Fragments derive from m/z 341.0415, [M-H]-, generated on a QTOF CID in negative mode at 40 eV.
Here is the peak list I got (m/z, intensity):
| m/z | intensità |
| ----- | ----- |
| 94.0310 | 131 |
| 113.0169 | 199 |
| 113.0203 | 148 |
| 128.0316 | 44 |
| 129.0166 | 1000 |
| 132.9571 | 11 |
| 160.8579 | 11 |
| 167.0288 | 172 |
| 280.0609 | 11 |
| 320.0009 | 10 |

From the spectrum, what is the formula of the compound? C14H12F2N2O4S
Structure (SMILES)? CC(Oc1ccc(F)c(F)c1)C(=O)NCc1nc(C(=O)O)cs1
